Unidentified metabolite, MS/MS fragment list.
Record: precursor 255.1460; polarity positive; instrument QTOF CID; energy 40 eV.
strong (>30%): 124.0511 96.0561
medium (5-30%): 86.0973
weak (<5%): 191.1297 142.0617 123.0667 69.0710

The [M+H]+ assignment implies a neutral mass of 255.1460 - 1.0073 = 254.1387 Da.
Within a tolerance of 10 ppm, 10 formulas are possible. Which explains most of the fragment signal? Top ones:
C9H23N2O4P -3.2 ppm, 100%
C11H18N4O3 +3.3 ppm, 100%
C10H23ClN2O3 -3.9 ppm, 44%
C9H15FN8 -6.5 ppm, 99%
Equal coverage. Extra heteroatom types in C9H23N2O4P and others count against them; C11H18N4O3 stands (+3.3 ppm, RDBE 5).
MS2 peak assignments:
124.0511 C5H6N3O+, loss of C6H13NO2
123.0667 C5H7N4+, loss of C6H12O3
96.0561 C4H6N3+, loss of C7H13NO3
86.0973 C5H12N+, loss of C6H7N3O3
Likely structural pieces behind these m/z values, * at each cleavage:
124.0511 *C(=O)Cc1nc(C)n[nH]1
96.0561 *Cc1nc(C)n[nH]1
86.0973 *NC(*)CCCC
Which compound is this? 2-[2-(3-methyl-1H-1,2,4-triazol-5-yl)acetamido]hexanoic acid, C11H18N4O3, SMILES OC(=O)C(CCCC)NC(=O)Cc1nc(C)n[nH]1.
